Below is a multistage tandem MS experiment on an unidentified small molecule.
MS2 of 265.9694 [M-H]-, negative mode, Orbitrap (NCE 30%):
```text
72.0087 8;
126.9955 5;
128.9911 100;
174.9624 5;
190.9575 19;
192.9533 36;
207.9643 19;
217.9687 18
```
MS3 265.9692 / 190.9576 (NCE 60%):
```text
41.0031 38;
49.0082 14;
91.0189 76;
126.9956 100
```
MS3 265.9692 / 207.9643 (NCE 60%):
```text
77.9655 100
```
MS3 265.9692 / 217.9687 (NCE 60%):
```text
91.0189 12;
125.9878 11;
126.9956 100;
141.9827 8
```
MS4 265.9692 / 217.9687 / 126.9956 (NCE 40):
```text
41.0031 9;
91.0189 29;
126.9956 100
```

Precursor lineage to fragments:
C8H6ClFNO4S-, minus C2H2O2 gives C6H4ClFNO2S-
C8H6ClFNO4S-, minus CHFO gives C7H5ClNO3S-
Formula	C8H7ClFNO4S
Smiles	O=C(O)CNS(=O)(=O)c1cc(Cl)ccc1F
